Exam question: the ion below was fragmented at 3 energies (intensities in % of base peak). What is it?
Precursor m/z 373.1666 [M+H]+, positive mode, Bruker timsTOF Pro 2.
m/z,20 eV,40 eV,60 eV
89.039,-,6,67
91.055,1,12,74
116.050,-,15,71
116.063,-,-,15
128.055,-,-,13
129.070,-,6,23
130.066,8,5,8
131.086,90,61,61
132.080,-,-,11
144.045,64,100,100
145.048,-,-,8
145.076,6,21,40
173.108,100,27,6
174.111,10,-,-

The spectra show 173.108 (C11H13N2+) as the strongest signal at low energy, with 144.045 (C9H6NO+) taking its place at high energy.
Assigned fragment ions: 173.108 C11H13N2+, 145.076 C9H9N2+, 144.045 C9H6NO+, 131.086 C10H11+, 129.070 C10H9+, 116.063 C9H8+, 116.050 C8H6N+, 91.055 C7H7+. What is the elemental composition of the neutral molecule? C22H20N4O2. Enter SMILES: O=C(NCc1nc(C2CCCc3ccccc32)no1)c1cc2ccccc2[nH]1. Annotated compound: N-{[3-(1,2,3,4-tetrahydronaphthalen-1-yl)-1,2,4-oxadiazol-5-yl]methyl}-1H-indole-2-carboxamide.
